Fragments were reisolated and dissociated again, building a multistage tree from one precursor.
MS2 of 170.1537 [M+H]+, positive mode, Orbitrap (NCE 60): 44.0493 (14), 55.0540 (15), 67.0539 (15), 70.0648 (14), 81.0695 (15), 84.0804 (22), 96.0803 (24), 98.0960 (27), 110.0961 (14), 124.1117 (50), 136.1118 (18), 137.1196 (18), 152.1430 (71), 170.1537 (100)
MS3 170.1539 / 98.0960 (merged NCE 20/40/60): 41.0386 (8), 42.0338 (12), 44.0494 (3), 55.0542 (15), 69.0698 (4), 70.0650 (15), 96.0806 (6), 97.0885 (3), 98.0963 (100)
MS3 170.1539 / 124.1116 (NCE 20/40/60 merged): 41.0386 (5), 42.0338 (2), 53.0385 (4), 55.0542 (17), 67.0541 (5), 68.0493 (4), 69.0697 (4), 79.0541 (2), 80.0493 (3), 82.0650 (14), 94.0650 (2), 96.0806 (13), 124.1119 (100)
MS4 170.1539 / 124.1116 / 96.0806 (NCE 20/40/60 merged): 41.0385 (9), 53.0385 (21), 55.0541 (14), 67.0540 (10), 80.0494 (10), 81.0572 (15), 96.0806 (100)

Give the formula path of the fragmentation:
C10H20NO+, minus C4H8O gives C6H12N+
C10H20NO+, minus C2H6O gives C8H14N+, minus C2H4 gives C6H10N+
{"formula": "C10H19NO", "np_class": "Alkaloids / Lysine alkaloids / Quinolizidine alkaloids", "smiles": "OCC1CCCN2CCCCC12", "name": "Lupinine", "main_genus": "Lupinus"}
